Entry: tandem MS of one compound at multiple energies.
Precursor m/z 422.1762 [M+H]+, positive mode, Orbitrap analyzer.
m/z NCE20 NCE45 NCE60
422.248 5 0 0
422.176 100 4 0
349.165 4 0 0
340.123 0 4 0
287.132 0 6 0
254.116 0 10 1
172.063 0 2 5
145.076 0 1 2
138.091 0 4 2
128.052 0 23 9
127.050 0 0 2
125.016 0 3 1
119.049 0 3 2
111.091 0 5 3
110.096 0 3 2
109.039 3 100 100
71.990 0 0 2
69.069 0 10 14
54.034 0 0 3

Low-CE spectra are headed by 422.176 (C21H24N7OS+); high-CE spectra are headed by 109.039 (C5H5N2O+).
Candidate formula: C21H23N7OS. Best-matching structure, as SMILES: Cc1cccc(-c2nc3sc(N4CCCCC4)nn3c2NC(=O)c2ccnn2C)c1.
